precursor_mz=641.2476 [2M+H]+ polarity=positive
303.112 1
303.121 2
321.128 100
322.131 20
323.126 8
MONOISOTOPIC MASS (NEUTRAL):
320.1195
Chemical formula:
C16H20N2O3S
Deduce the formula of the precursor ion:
C32H41N4O6S2+
Which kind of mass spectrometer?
Bruker timsTOF Pro 2
CE:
20 eV
CCS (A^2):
246.4
